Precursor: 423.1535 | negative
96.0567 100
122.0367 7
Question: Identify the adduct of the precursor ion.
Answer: [M-H]-
Question: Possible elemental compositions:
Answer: C19H28N4O3S2 (+1.2 ppm), C12H26F2N4O10 (-2.2 ppm), C14H26FN6O6P (-6.5 ppm), C15H30ClN6O2PS (+7.2 ppm), C20H25FN2O7 (-9.0 ppm); 186 CHNOPSFCl formulas within 10 ppm
Question: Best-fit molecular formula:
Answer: C19H28N4O3S2
Question: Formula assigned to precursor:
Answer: C19H27N4O3S2-
Question: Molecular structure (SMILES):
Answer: Cc1cc(NC(=O)CN(Cc2ccc(C)s2)C(C)C)n(C2CCS(=O)(=O)C2)n1
Question: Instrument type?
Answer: Bruker timsTOF Pro 2
Question: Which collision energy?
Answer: 60 eV
Question: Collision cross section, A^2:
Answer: 215.5
